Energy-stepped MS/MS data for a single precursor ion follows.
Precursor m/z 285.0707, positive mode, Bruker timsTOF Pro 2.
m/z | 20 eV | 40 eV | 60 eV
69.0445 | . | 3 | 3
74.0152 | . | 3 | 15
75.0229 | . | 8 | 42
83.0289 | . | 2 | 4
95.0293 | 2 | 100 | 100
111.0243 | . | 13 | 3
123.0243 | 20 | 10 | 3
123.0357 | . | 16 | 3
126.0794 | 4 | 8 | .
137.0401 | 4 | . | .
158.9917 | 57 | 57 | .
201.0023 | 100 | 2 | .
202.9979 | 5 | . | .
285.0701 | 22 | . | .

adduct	[M+H]+
fragments	158.9917 C6H4FO2S+; 95.0293 C6H4F+; 75.0229 C6H3+; 74.0152 C6H2+
formula	C12H13FN2O3S
smiles	c1(CS(=O)(=O)c2ccccc2F)nc(C(C)C)no1
